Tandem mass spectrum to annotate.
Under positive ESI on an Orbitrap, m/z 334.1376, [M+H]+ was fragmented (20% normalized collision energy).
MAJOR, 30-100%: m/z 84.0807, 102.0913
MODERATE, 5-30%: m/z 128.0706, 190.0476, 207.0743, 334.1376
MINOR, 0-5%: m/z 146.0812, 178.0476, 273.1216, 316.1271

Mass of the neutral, [M+H]+ basis: 334.1376 - 1.0073 = 333.1303 Da
Formula: C14H18F3N3O3, +0.9 ppm, RDBE 6 (one of 27 candidates at 5 ppm).
Identify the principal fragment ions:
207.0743 C8H10F3N2O+, loss of C6H9NO2
190.0476 C8H7F3NO+, loss of C6H12N2O2
128.0706 C6H10NO2+, loss of C8H9F3N2O
102.0913 C5H12NO+, loss of C9H7F3N2O2
84.0807 C5H10N+, loss of C9H9F3N2O3; tetrahydropyridinium (piperidine type)
This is 3-hydroxy-N-{[2-(2,2,2-trifluoroethoxy)pyridin-3-yl]methyl}piperidine-1-carboxamide (C14H18F3N3O3): O=C(NCc1cccnc1OCC(F)(F)F)N1CCCC(O)C1
FYI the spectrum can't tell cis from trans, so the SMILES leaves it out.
